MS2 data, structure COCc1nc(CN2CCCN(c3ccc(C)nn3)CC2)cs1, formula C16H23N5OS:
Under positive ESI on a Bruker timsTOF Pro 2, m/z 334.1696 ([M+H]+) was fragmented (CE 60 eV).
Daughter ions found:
93.045 <14%> (C5H5N2+)
94.052 <7%> (C5H6N2+)
95.061 <17%> (C5H7N2+)
110.072 <8%> (C5H8N3+)
122.072 <100%> (C6H8N3+)
134.072 <5%> (C7H8N3+)
136.088 <9%> (C7H10N3+)
142.033 <19%> (C6H8NOS+)
142.123 <12%>
148.087 <19%> (C8H10N3+)
150.103 <33%> (C8H12N3+)
176.118 <6%> (C10H14N3+)
CCS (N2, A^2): 171.7
